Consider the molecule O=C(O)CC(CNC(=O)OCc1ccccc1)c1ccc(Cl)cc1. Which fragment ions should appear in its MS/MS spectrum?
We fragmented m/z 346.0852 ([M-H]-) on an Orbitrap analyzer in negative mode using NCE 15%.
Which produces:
m/z 41.998;10 151.031;22 153.011;12 195.021;100 238.027;11
